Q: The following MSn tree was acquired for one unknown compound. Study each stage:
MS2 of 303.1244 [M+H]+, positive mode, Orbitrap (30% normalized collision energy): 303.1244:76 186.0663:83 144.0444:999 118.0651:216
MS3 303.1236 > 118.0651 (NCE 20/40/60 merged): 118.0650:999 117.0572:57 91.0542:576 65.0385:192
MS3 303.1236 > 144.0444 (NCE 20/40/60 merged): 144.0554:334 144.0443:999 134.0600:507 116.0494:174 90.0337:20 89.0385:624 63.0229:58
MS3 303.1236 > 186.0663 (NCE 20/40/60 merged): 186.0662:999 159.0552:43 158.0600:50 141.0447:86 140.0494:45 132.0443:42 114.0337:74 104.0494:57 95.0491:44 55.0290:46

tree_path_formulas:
C18H15N4O+ -(C10H7N3O)-> C8H8N+
C18H15N4O+ -(C9H9N3)-> C9H6NO+
C18H15N4O+ -(C8H7N)-> C10H8N3O+
From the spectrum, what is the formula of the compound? C18H14N4O. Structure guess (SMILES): O=C(Nc1cn[nH]c1-c1ccccc1)c1ccc2[nH]ccc2c1.
